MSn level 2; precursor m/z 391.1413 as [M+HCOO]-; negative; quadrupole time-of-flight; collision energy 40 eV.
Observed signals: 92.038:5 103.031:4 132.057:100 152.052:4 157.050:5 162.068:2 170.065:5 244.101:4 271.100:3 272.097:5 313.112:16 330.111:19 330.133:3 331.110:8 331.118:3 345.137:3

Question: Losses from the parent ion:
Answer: CH2O2 (formic acid from the adduct) to 345.137
Question: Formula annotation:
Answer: C20H18N4O2
Question: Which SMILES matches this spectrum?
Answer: COc1ccc2ccccc2c1CNC(=O)c1ccc2nnc(C)n2c1
